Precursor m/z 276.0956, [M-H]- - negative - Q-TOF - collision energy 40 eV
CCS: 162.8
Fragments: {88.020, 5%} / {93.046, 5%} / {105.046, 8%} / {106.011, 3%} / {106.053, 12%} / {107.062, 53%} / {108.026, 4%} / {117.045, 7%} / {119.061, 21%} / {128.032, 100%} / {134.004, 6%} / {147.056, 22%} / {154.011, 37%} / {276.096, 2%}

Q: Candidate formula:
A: C14H13F2N3O
Q: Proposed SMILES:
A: O=C(Cn1ccnc1C1CC1)Nc1ccc(F)c(F)c1
